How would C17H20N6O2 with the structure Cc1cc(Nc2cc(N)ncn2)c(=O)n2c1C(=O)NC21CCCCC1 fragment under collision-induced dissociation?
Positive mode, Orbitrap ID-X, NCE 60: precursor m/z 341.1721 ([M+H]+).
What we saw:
#MZ;INTENSITY;Annotation
45.0449;5;
95.0605;2;C5H7N2+
144.0559;5;C8H6N3+
161.0825;26;
171.0671;4;C9H7N4+
172.0511;2;C9H6N3O+
173.0701;4;C10H9N2O+
188.0934;100;C9H10N5+
189.0776;11;
199.0621;4;C10H7N4O+
216.0886;30;C10H10N5O+
